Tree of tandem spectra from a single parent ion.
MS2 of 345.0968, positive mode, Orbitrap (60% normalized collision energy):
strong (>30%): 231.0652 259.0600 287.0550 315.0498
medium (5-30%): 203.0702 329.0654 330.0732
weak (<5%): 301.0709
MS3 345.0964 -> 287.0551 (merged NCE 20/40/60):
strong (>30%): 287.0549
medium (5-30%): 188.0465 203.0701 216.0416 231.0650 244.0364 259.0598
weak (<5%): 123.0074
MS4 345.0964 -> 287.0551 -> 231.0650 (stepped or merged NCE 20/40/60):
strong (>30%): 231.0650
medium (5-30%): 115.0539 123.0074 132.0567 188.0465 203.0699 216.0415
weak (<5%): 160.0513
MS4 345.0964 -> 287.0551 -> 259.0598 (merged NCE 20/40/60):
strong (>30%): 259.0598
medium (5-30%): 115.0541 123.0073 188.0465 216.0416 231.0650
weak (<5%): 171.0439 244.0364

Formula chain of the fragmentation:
C18H17O7+ -(C3H6O)-> C15H11O6+ -(C2O2)-> C13H11O4+
C18H17O7+ -(C3H6O)-> C15H11O6+ -(CO)-> C14H11O5+
What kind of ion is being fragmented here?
[M+H]+
Determine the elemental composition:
C18H16O7
In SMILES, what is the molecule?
COc1cc(O)c2c(=O)c(OC)c(-c3ccc(OC)c(O)c3)oc2c1
Common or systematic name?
Ayanin
Where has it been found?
Melicope semecarpifolia, Kaempferia parviflora, Heliotropium chenopodiaceum, among others
